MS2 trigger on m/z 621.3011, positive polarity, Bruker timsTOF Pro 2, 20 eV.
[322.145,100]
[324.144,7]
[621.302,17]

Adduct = [2M+Na]+
Formula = C15H25NO3S
